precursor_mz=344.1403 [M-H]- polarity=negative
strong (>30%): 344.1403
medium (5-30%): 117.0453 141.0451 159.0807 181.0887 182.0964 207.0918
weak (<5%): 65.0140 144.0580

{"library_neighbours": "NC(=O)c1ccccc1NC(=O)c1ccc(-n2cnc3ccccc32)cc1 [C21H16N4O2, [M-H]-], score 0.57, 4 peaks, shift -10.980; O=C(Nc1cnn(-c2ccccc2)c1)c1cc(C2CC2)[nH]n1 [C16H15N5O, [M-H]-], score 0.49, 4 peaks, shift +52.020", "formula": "C21H19N3O2", "fragments": "182.0964 C13H12N-, 181.0887 C13H11N-, 144.0580 C10H8O-, 117.0453 C7H5N2-, 65.0140 C3HN2-", "groups": "amide; benzene ring", "smiles": "O=C(c1ccc(-c2ccccc2)cc1)N1CC(c2nc(C3CC3)no2)C1", "instrument": "Orbitrap ID-X", "collision_energy": "NCE 20/60 merged"}
